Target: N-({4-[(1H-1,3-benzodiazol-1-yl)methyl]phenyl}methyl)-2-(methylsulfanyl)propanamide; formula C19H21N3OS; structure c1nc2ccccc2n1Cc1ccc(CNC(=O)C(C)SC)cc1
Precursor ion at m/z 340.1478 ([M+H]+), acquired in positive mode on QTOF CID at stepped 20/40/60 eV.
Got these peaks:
91.055 757 C7H7+
118.066 598 C8H8N+
120.080 306 C8H10N+
146.097 275 C10H12N+
174.092 628 C11H12NO+
222.095 999 C12H16NOS+
340.149 629 C19H22N3OS+
Collision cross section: 184.1
